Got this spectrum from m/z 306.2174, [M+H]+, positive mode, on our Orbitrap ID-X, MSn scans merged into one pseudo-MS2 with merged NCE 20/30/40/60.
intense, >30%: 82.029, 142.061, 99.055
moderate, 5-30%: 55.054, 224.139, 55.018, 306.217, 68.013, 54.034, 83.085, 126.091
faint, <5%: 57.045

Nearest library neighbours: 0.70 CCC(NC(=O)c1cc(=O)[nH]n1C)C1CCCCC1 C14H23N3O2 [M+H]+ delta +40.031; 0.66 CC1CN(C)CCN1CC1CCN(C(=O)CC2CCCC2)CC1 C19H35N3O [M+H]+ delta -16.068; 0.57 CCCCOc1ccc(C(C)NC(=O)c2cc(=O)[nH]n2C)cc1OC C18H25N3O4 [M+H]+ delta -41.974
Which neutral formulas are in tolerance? C17H27N3O2 (-0.7 ppm), C12H28ClN7 (+2.1 ppm), C10H27N9S (-2.9 ppm), C10H24FN9O (+4.4 ppm), C14H28FN3O3 (-4.4 ppm)
Which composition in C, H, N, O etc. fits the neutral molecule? C17H27N3O2
Mass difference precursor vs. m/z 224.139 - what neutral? C6H10
double_bond_equivalents: 6
Which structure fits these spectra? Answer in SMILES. CNc1cc(=O)n(C2CCCCC2)c(=O)n1C1CCCCC1
